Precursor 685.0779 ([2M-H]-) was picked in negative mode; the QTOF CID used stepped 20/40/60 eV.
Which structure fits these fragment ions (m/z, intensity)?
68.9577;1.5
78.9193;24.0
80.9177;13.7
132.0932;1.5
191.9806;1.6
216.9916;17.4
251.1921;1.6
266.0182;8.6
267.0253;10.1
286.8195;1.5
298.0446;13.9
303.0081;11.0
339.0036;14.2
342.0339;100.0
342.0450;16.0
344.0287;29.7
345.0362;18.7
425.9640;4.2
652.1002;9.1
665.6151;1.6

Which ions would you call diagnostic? 78.9193 = bromide
What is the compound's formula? C14H18BrNO4
Deduced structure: COc1cc(Br)ccc1C(C)NC(=O)C(C)(C)C(=O)O
